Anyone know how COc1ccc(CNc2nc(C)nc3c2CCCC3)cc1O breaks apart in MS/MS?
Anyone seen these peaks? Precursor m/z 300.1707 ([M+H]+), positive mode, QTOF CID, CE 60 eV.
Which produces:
"MZ","relative abundance [%]","ion"
"77.039","6","C6H5+"
"94.042","100",""
"122.037","98",""
"123.092","7",""
"136.088","26","C7H10N3+"
"137.061","96","C8H9O2+"
"147.092","5","C9H11N2+"
"164.119","57","C9H14N3+"
Ion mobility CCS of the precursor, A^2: 178.8
